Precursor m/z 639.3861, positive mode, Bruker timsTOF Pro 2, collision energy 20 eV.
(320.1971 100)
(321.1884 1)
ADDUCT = [2M+H]+
FORMULA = C17H25N3O3
FRAGMENTS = 320.1971 C17H26N3O3+
RDBE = 7
